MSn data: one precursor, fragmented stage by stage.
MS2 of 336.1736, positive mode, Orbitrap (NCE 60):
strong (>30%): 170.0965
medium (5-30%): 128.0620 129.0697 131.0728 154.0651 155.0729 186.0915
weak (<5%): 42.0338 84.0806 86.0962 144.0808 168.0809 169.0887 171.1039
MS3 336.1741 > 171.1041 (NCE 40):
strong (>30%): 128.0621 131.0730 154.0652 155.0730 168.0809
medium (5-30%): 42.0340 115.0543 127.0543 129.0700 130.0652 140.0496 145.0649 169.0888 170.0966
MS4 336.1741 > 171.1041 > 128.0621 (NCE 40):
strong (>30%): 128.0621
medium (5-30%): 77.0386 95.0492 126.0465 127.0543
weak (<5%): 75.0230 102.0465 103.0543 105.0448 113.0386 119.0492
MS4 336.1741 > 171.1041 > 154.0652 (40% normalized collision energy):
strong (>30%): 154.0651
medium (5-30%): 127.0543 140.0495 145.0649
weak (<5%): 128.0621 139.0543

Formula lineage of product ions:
C17H26N3O2S+ -(C5H13N2O2S)-> C12H13N+ -(C2H5N)-> C10H8+
C17H26N3O2S+ -(C5H13N2O2S)-> C12H13N+ -(CH5)-> C11H8N+
1. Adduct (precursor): [M+H]+
2. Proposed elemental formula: C17H25N3O2S
3. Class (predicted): Naphthalene sulfonic acids and derivatives
4. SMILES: CN(C)c1cccc2c(S(=O)(=O)NCCCCCN)cccc12
5. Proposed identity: Dansylcadaverine
